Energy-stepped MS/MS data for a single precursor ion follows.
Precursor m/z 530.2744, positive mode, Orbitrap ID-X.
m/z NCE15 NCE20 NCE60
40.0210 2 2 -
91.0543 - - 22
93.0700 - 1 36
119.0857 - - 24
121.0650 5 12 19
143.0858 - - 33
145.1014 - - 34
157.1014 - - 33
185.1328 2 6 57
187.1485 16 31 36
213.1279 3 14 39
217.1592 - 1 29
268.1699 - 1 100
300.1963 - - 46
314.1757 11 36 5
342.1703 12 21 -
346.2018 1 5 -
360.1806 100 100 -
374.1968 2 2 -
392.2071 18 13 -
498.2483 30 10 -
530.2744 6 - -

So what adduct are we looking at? [M+H]+
Top-ranked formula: C29H39NO8
Enter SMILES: CC=CC=CC=CC(=O)OC1C(OC)C2=C(C(=O)N(C(CCC(=O)O)C(=O)O)C2)C2(C)CCCC(C)(C)C12
